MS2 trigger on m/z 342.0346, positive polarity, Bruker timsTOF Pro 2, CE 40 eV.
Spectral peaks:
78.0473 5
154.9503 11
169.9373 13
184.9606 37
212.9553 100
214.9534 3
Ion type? [M+H]+
Exact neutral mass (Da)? 341.0263
Neutral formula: C14H16BrNO4
Write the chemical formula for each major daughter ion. 212.9553 C8H6BrO2+, 184.9606 C7H6BrO+, 169.9373 C6H3BrO+
Annotated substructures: carboxylic acid, amide, methoxy, benzene ring, piperidine, aryl bromide
Tentative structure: c1cc(Br)c(C(=O)N2CCCCC2C(=O)O)cc1OC
